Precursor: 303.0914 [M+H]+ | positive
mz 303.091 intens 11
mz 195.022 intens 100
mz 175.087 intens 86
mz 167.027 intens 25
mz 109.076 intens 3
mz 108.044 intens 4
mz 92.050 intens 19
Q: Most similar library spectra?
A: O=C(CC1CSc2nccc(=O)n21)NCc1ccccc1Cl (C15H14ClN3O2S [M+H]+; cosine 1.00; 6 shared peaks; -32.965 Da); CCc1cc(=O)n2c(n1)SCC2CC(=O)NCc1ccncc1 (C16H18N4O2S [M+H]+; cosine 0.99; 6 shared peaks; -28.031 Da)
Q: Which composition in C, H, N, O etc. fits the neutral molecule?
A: C14H14N4O2S
Q: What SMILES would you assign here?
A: O=C(CC1CSc2nccc(=O)n21)NCc1cccnc1
Q: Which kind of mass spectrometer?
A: Orbitrap ID-X
Q: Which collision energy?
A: NCE 30%
